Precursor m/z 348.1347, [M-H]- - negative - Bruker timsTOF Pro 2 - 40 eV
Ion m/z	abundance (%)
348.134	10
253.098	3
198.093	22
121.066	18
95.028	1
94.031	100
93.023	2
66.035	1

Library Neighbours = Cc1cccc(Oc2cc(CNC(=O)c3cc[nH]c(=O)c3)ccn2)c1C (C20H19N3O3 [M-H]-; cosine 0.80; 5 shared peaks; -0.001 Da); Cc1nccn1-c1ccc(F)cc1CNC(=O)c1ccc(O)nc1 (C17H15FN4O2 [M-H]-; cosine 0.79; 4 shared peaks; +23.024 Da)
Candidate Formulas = C20H19N3O3 (-1.9 ppm), C11H21FN7O3P (-2.2 ppm), C9H22ClF2N7O3 (-6.0 ppm), C11H26Cl2FN5O2 (-8.0 ppm), C12H24ClN7OS (-9.1 ppm); 66 CHNOPSFCl formulas within 10 ppm
Formula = C20H19N3O3
Groups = amide; benzene ring; pyridine
Smiles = Cc1ccc(Oc2cc(CNC(=O)c3cc[nH]c(=O)c3)ccn2)cc1C
